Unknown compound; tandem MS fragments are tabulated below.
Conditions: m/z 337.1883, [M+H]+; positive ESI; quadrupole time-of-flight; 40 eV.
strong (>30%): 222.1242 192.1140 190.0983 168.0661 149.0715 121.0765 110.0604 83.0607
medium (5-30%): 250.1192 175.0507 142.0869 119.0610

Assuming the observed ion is [M+H]+, M is 337.1883 - 1.0073 = 336.1810 Da.
Within 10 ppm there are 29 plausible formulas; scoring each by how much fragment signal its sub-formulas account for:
C14H21FN8O -3.6 ppm, 77%
C16H24N4O4 +3.8 ppm, 100%
C16H25ClN6 -5.6 ppm, 64%
C10H25N8O3P +6.8 ppm, 59%
C21H24N2O2 -8.2 ppm, 64%
The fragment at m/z 142.0869 argues against C14H21FN8O, since only C16H24N4O4 gives a fit, namely C7H12NO2+.
Chosen: C16H24N4O4. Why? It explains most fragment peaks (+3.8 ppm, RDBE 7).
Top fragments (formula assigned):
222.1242 C11H16N3O2+, loss of C5H9NO2
192.1140 C10H14N3O+, loss of C6H11NO3
190.0983 C10H12N3O+, loss of C6H13NO3
168.0661 C8H10NO3+, loss of C8H15N3O
149.0715 C8H9N2O+, loss of C8H16N2O3
142.0869 C7H12NO2+, loss of C9H13N3O2
121.0765 C7H9N2+, loss of C9H16N2O4
110.0604 C6H8NO+, loss of C10H17N3O3
83.0607 C4H7N2+, loss of C12H18N2O4
Annotated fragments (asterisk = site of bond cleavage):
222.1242 *C1CC(=O)N(CCOC)C1c1nccn1C
192.1140 *CCN1C(=O)CC(*)C1c1nccn1C
190.0983 *CCN1C(=O)CC(*)C1c1nccn1C
83.0607 *c1nccn1C
The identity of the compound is COCCN1C(=O)CC(C(=O)NC2(CO)CC2)C1c1nccn1C, formula C16H24N4O4.
Spatial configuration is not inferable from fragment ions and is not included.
